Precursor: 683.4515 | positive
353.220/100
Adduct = [2M+Na]+
Formula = C20H30N2O2
Precursor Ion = C40H60N4NaO4+
Instrument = Bruker timsTOF Pro 2
Collision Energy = 40 eV
Ccs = 271.9
